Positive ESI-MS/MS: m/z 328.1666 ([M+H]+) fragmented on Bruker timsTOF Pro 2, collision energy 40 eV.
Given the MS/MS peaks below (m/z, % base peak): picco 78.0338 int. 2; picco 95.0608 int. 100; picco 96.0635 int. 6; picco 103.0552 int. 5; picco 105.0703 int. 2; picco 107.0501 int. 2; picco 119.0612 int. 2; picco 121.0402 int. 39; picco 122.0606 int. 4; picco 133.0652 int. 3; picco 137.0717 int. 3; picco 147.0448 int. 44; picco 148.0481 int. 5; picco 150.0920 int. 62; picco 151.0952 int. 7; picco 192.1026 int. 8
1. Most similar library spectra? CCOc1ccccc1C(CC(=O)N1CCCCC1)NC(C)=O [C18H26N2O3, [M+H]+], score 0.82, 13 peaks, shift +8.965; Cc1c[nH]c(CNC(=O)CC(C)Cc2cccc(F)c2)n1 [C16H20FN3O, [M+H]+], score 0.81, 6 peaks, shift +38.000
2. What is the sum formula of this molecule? C18H21N3O3
3. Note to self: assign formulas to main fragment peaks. 150.0920 C9H12NO+, 147.0448 C9H7O2+, 95.0608 C5H7N2+
4. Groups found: amide, benzene ring, pyridine
5. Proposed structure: CCOc1ccccc1C(CC(=O)Nc1ccncc1)NC(C)=O
